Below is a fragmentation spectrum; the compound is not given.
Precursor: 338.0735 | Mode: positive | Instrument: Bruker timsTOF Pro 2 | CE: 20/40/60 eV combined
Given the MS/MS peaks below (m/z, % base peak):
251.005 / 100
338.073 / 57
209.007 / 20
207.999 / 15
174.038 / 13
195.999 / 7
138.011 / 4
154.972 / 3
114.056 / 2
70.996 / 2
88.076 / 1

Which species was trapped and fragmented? [M+H]+
What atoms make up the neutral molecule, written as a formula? C15H16ClN3O2S
List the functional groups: urea, benzene ring, morpholine, thiazole, aryl chloride
Common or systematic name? N-{[2-(4-chlorophenyl)-1,3-thiazol-5-yl]methyl}morpholine-4-carboxamide
Molecular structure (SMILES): O=C(NCc1cnc(-c2ccc(Cl)cc2)s1)N1CCOCC1
